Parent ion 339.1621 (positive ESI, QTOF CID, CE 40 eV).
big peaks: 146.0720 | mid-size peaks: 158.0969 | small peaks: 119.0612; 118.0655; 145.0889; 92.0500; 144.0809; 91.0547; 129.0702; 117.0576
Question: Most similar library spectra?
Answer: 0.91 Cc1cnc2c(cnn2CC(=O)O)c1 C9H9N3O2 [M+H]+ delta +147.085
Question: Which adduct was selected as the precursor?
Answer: [M+H]+
Question: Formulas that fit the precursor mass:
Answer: C10H22N6O7 (-0.5 ppm), C19H19FN4O (+1.6 ppm), C8H22ClF3N8O (-2.7 ppm), C13H21F3N4O3 (-5.2 ppm), C14H22N6O2S (+6.9 ppm); 49 CHNOPSFCl formulas within 10 ppm
Question: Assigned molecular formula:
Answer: C19H19FN4O
Question: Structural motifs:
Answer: amide, benzene ring, pyridine, pyrrolidine, pyrazole
Question: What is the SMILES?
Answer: Cc1cnc2c(cnn2CC(=O)N2CCC(F)(c3ccccc3)C2)c1
